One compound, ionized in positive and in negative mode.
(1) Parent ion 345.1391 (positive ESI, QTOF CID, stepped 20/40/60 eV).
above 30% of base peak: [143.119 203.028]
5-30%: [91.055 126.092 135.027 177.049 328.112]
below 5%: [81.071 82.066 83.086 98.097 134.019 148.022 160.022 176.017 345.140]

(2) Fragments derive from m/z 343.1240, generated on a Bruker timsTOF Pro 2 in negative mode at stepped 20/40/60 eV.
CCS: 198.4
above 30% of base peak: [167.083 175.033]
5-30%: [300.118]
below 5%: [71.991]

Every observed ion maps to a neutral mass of 344.1318 from 345.1391 as [M+H]+, 344.1313 from 343.1240 as [M-H]-.
FORMULA	C17H20N4O2S
FRAGMENTS	from the [M+H]+ precursor, 203.028 C10H7N2OS+; 177.049 C9H9N2S+; 143.119 C7H15N2O+; 126.092 C7H12NO+; 91.055 C7H7+
NAME	2-{[(4-phenyl-1,3-thiazol-2-yl)carbamoyl]amino}cyclohexane-1-carboxamide
SMILES	NC(=O)C1CCCCC1NC(=O)Nc1nc(-c2ccccc2)cs1
